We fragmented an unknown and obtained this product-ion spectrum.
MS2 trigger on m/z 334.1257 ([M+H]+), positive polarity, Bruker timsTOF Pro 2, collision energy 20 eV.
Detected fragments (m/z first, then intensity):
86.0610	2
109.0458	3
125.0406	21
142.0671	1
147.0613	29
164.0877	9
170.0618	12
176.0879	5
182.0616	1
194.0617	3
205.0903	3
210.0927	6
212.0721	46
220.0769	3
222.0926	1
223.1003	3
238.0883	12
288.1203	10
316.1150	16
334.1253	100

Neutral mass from [M+H]+: 334.1257 - 1.0073 = 333.1184 Da.
Accurate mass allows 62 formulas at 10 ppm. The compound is C18H17F2NO3 (+2.3 ppm, 10 rings plus double bonds).
Formulas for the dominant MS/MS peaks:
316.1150 C18H16F2NO2+, loss of water (H2O)
288.1203 C17H16F2NO+, loss of CH2O2
238.0883 C12H13FNO3+, loss of C6H5F
223.1003 C12H14FNO2+, loss of C6H4FO
212.0721 C10H11FNO3+, loss of C8H7F
210.0927 C11H13FNO2+, loss of C7H5FO
194.0617 C10H9FNO2+, loss of C8H9FO
Solution: 2-(2-fluorophenoxy)-1-[2-(4-fluorophenyl)-4-hydroxypyrrolidin-1-yl]ethan-1-one (C18H17F2NO3), SMILES O=C(COc1ccccc1F)N1CC(O)CC1c1ccc(F)cc1.
